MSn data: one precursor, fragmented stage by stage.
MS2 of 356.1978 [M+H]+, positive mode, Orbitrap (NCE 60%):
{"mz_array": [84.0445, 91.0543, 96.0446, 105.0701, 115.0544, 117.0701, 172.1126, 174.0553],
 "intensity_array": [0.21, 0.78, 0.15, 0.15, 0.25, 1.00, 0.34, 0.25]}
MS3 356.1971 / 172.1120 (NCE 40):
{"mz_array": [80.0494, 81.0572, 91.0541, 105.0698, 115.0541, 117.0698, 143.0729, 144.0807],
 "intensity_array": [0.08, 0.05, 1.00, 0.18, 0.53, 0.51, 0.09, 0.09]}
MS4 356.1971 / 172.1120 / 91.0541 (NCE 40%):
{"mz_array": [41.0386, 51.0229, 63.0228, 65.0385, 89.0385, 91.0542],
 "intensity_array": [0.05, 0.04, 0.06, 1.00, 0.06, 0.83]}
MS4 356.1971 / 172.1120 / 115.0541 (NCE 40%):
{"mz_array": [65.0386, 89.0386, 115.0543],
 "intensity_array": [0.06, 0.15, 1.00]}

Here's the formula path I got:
C20H26N3O3+, minus C8H12N2O3 gives C12H14N+, minus C5H7N gives C7H7+
C20H26N3O3+, minus C8H12N2O3 gives C12H14N+, minus C3H7N gives C9H7+
Formula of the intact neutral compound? C20H25N3O3
Compound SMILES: CC1(C(=O)NC2CC(=O)N(C3CC3c3ccccc3)C2)CCC(=O)NC1
